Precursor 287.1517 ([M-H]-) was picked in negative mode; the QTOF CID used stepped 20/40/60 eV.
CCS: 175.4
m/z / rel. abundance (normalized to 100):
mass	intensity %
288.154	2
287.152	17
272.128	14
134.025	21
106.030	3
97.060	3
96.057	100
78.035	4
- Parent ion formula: C15H19N4O2-
- Identify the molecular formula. C15H20N4O2
- Enter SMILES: c1(NC(=O)C(C)Cn2nc(C)nc2C)ccc(OC)cc1
